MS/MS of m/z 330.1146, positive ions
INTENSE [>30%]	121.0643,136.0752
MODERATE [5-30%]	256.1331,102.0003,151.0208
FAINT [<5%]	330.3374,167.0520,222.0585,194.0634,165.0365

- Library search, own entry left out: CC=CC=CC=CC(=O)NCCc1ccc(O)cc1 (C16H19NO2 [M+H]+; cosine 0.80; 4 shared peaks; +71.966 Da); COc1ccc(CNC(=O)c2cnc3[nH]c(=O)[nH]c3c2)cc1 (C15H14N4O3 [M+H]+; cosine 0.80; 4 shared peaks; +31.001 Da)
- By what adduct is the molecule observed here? [M+H]+
- Monoisotopic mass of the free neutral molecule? 329.1086
- Deduce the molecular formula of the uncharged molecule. C18H19NO3S
- Label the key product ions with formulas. 256.1331 C16H18NO2+, 136.0752 C8H10NO+, 121.0643 C8H9O+
- Top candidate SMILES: COc1cccc(CN2C(=O)CSC2c2ccc(OC)cc2)c1
- Identified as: 3-(3-methoxybenzyl)-2-(4-methoxyphenyl)-1,3-thiazolidin-4-one
- MS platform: Orbitrap ID-X
- Collision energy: NCE 30
